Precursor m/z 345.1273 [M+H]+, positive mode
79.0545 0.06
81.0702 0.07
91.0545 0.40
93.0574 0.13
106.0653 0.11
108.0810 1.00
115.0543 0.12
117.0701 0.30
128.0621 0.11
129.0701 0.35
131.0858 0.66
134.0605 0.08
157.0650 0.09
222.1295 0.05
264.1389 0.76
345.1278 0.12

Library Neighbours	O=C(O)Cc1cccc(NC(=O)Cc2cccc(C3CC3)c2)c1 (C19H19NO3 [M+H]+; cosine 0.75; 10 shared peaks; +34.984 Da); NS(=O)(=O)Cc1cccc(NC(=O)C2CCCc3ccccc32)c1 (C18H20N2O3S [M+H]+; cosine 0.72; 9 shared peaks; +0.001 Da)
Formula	C18H20N2O3S
Smiles	NS(=O)(=O)Cc1cccc(NC(=O)CC2CCc3ccccc32)c1
Name	2-(2,3-dihydro-1H-inden-1-yl)-N-[3-(sulfamoylmethyl)phenyl]acetamide
Instrument	Bruker timsTOF Pro 2
Collision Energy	stepped 20/40/60 eV
Ccs	178.6
